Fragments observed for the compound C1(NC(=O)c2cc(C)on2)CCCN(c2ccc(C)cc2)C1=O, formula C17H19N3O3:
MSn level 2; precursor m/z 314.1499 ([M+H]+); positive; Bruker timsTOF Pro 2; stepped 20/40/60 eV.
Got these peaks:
#M/Z INTENSITY ion
160.113 100 C11H14N+
314.151 41 C17H20N3O3+
91.055 12 C7H7+
118.065 11 C8H8N+
296.140 10 C17H18N3O2+
110.024 9 C5H4NO2+
120.081 7 C8H10N+
158.097 5 C11H12N+
CCS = 175.7
